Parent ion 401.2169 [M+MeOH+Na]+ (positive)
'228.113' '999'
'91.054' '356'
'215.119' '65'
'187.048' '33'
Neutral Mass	346.2005
Candidate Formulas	C9H28FN8O3P (+2.5 ppm), C18H26N4O3 (+2.8 ppm), C14H30F3N2O2P (+5.1 ppm); 27 CHNOPSFCl formulas within 10 ppm
Formula	C18H26N4O3
Rdbe	8
Smiles	CCn1c(C2CC(OC)CN2CCc2ccc(OC)cc2)n[nH]c1=O
Instrument	Bruker timsTOF Pro 2
Collision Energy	20/40/60 eV combined
Ccs	202.0
